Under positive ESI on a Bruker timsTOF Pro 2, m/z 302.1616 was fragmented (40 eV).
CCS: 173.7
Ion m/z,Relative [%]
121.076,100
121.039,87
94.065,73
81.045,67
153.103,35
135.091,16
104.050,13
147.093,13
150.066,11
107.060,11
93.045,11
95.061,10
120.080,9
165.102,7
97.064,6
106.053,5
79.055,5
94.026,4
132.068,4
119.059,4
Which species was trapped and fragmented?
[M+H]+
Neutral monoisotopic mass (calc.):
301.1539
Give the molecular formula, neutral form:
C15H19N5O2
Inferred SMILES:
Cc1ncncc1C(=O)NCC1CCCOC1c1cn[nH]c1
Chemical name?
4-methyl-N-{[(2R,3S)-2-(1H-pyrazol-4-yl)oxan-3-yl]methyl}pyrimidine-5-carboxamide
